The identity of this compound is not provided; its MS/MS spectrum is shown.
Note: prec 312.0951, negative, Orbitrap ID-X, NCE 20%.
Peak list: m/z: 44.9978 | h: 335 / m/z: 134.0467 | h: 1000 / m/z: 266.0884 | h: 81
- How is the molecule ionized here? [M+HCOO]-
- Monoisotopic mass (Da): 267.0968
- State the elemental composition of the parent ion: C11H14N5O6-
- Which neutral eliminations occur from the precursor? CH2O2 (formic acid from the adduct) to 266.0884
- Diagnostic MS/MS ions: 134.0467 = deprotonated adenine
- Predicted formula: C10H13N5O4
- Rings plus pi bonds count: 7
- Anyone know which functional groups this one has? alcohol, imidazole, pyrimidine
- Putative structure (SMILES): Nc1ncnc2c1ncn2C1OC(CO)C(O)C1O
- Known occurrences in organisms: Crocus sativus, Ophiocordyceps sinensis, Panax ginseng and 57 more
